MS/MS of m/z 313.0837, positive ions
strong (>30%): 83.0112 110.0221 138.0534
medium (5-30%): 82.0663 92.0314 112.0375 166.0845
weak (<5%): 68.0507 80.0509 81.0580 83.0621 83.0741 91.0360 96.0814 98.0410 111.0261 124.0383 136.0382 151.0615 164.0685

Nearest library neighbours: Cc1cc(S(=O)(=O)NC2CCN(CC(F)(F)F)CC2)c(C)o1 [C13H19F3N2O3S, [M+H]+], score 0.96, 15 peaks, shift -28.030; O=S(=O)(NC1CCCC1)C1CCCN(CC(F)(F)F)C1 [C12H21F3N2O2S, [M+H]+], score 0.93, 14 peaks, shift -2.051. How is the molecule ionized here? [M+H]+. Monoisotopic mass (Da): 312.0755. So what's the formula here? C11H15F3N2O3S. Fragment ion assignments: 138.0534 C5H7F3N+, 110.0221 C3H3F3N+, 83.0112 C2H2F3+. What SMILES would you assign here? O=S(=O)(NC1CCN(CC(F)(F)F)CC1)c1ccco1. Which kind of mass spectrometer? Bruker timsTOF Pro 2. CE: 60 eV. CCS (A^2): 158.6.
